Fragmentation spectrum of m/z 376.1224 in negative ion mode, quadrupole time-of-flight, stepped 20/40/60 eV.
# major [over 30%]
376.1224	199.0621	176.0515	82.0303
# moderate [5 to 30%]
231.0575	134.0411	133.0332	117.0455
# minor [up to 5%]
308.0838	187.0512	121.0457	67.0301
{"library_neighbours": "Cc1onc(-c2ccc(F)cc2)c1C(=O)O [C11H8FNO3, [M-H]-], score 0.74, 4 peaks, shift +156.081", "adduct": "[M-H]-", "formula": "C20H16FN5O2", "precursor_ion": "C20H15FN5O2-", "rdbe": "15", "smiles": "Cc1onc(-c2ccc(F)cc2)c1C(=O)NCc1cccnc1-n1cccn1"}
